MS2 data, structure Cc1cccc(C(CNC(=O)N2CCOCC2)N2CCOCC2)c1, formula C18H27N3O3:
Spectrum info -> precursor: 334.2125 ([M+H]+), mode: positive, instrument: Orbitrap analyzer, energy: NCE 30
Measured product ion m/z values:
x = np.array([70.029, 88.076, 114.055, 160.076, 247.144])
i = np.array([57, 125, 999, 21, 714])
